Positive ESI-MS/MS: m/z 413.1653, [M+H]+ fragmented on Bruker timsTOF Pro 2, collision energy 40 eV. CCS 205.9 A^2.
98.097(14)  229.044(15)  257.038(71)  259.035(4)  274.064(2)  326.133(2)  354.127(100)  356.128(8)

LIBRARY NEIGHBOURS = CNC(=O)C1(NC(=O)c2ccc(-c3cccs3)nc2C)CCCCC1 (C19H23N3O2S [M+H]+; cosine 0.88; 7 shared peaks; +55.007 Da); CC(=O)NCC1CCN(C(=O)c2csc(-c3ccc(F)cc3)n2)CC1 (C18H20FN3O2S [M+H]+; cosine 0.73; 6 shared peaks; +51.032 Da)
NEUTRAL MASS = 412.1569
FORMULA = C21H24N4O3S
FRAGMENTS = 354.127 C19H20N3O2S+; 229.044 C12H9N2OS+; 98.097 C6H12N+
SMILES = CNC(=O)C1(NC(=O)c2sc3nc(-c4ccco4)nc(C)c3c2C)CCCCC1
